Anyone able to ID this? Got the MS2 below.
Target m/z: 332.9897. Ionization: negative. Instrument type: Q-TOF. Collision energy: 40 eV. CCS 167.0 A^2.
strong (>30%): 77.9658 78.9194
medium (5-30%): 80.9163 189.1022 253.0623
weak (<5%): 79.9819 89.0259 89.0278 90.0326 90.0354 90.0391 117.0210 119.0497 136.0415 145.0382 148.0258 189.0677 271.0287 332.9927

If [M-H]- is correct, the neutral compound is 332.9897 + 1.0073 = 333.9970 Da.
Elemental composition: C11H15BrN2O3S, -5.1 ppm, RDBE 5.
Product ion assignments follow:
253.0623 C11H13N2O3S-, loss of hydrogen bromide (BrH)
79.9819 H2NO2S-, loss of C11H12BrNO
78.9194 Br-, loss of C11H14N2O3S; bromide
77.9658 NO2S-, loss of C11H14BrNO
The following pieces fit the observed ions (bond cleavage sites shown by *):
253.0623 *c1ccc(C(=O)N(CC)CC)cc1S(N)(=O)=O
79.9819 *S(N)(=O)=O
77.9658 *S(N)(=O)=O
Compound: 4-bromo-N,N-diethyl-3-sulfamoylbenzamide. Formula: C11H15BrN2O3S. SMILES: CCN(CC)C(=O)c1ccc(Br)c(S(N)(=O)=O)c1.
